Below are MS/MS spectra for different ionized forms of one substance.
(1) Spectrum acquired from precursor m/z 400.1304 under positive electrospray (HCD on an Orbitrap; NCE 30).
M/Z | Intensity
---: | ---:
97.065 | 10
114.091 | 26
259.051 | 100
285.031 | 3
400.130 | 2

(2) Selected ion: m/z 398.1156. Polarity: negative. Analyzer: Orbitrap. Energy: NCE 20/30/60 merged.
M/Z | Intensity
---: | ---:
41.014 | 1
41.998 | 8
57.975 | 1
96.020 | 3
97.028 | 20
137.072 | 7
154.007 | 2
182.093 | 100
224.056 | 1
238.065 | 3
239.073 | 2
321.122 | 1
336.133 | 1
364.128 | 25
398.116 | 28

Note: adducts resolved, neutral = 399.1231 from 400.1304 as [M+H]+, 399.1229 from 398.1156 as [M-H]-.
Question: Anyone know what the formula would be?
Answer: C18H20F3N3O2S
Question: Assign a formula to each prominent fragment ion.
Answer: from the [M+H]+ precursor, 259.051 C11H10F3N2S+; 114.091 C6H12NO+; 97.065 C6H9O+
Question: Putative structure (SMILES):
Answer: n1cc(Cc2ccc(C(F)(F)F)cc2)sc1NC(=O)C(N)C1CCOCC1
